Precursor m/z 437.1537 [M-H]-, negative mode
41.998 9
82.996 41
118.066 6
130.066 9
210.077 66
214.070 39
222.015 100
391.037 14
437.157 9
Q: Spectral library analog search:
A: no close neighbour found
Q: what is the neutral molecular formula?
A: C24H26N2O4S
Q: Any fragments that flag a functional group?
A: 41.998 = cyanate
Q: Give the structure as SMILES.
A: COc1cc(C(=O)NCC(c2cccs2)N2CCc3ccccc32)cc(OC)c1OC
Q: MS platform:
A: Orbitrap ID-X
Q: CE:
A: 30% (normalized)
